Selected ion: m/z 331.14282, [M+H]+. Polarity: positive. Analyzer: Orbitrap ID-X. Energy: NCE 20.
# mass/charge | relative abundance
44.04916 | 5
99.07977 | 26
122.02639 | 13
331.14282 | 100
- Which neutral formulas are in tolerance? C10H20F2N4O6 (+1.4 ppm), C13H22N4O4S (-1.9 ppm), C13H25ClF2N2OS (+3.4 ppm); 30 CHNOPSFCl formulas within 5 ppm
- Molecular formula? C13H22N4O4S
- What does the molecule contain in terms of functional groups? amide, sulfonamide, pyrazole
- Structure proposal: CN(CC(=O)Nc1cnn(CC2CCOCC2)c1)S(C)(=O)=O
